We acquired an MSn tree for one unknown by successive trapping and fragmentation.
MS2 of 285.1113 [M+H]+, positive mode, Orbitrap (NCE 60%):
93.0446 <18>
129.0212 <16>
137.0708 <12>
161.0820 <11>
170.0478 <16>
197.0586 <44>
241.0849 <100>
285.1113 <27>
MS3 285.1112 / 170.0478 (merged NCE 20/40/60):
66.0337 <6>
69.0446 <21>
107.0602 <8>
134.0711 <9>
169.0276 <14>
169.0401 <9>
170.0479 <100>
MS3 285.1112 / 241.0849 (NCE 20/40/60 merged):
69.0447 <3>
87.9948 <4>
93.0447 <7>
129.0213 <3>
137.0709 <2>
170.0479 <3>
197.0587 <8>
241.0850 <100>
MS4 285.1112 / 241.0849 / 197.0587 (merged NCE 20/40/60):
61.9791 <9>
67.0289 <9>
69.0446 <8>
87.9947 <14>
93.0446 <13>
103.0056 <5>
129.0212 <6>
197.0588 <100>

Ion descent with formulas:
C12H18ClN4O2+, minus C5H9NO2 gives C7H9ClN3+
C12H18ClN4O2+, minus C2H4O gives C10H14ClN4O+, minus C2H4O gives C8H10ClN4+
Elemental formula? C12H17ClN4O2. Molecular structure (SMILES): Clc1cc(N2CCOCC2)nc(N2CCOCC2)n1.
